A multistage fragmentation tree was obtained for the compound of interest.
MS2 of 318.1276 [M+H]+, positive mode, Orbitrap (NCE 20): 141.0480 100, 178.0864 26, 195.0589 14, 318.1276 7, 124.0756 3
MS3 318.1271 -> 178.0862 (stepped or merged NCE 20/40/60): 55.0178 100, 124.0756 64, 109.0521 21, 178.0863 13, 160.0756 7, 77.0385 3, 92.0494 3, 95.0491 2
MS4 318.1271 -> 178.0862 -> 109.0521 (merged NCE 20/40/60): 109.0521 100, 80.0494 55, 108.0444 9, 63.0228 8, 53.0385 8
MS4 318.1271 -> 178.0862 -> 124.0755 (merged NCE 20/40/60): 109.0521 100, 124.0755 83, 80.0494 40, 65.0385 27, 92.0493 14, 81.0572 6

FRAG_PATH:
C16H20N3O2S+ -(C6H8N2S)-> C10H12NO2+ -(C4H5O)-> C6H7NO+
C16H20N3O2S+ -(C6H8N2S)-> C10H12NO2+ -(C3H2O)-> C7H10NO+
1. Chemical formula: C16H19N3O2S
2. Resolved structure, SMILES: COc1ccccc1NC(=O)CCSc1nc(C)cc(C)n1
3. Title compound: 3-[(4,6-dimethyl-2-pyrimidinyl)sulfanyl]-N-(2-methoxyphenyl)propanamide
